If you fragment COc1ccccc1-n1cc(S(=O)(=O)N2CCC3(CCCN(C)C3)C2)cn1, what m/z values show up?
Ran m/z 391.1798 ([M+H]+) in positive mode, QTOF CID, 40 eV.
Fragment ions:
[96.0822, 7] C6H10N+ | [108.0818, 5] C7H10N+ | [110.0974, 16] C7H12N+ | [111.1048, 10] C7H13N+ | [112.1127, 5] C7H14N+ | [115.0551, 4] | [122.0975, 9] C8H12N+ | [124.1133, 13] C8H14N+ | [126.1289, 4] C8H16N+ | [134.0610, 17] | [137.1207, 10] C9H15N+ | [138.1285, 10] C9H16N+ | [153.1393, 27] C9H17N2+ | [155.1547, 5] C9H19N2+ | [173.0718, 21] C10H9N2O+ | [217.1014, 5] | [237.0338, 77] | [266.0601, 4] | [296.1396, 4] | [391.1813, 100] C19H27N4O3S+
Collision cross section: 197.4
